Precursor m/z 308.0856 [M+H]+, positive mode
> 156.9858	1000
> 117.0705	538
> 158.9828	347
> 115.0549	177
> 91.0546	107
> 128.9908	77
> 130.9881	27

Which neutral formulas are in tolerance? C17H13N3OS (+1.3 ppm), C16H15ClFNO2 (+2.6 ppm), C11H13ClF3N5 (-9.2 ppm); 53 CHNOPSFCl formulas within 10 ppm
Composition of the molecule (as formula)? C16H15ClFNO2
Annotate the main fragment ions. 156.9858 C7H3ClFO+; 128.9908 C6H3ClF+; 91.0546 C7H7+
Which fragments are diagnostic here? 91.0546 = benzyl/tropylium
Please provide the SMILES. O=C(NCC(O)Cc1ccccc1)c1c(F)cccc1Cl
Which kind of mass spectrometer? Bruker timsTOF Pro 2
CE: 40 eV
Collision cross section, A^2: 166.4
